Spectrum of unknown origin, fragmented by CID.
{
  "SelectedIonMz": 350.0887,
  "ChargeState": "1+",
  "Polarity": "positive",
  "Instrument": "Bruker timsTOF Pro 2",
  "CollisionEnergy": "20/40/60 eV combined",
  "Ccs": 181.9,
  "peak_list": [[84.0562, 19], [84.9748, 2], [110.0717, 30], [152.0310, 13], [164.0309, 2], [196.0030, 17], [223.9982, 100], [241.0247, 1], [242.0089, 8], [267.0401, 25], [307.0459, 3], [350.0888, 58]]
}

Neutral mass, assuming [M+H]+: 350.0887 - 1.0073 = 349.0814 Da.
Formula: C15H13F2N5OS, +1.5 ppm, RDBE 11 (one of 96 candidates at 10 ppm).
Interpretation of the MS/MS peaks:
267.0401 C12H9F2N2OS+, loss of C3H5N3
223.9982 C10H4F2NOS+, loss of C5H10N4
196.0030 C9H4F2NS+, loss of C6H10N4O
110.0717 C5H8N3+, loss of C10H6F2N2OS
84.0562 C3H6N3+, loss of C12H8F2N2OS
Structural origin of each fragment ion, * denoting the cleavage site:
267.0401 *C(C)NC(=O)c1csc(-c2c(F)cccc2F)n1
223.9982 *C(=O)c1csc(-c2c(F)cccc2F)n1
196.0030 *c1csc(-c2c(F)cccc2F)n1
110.0717 *C(C)c1nncn1C
What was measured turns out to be C(=O)(NC(C)c1nncn1C)c1csc(-c2c(F)cccc2F)n1, i.e. C15H13F2N5OS.
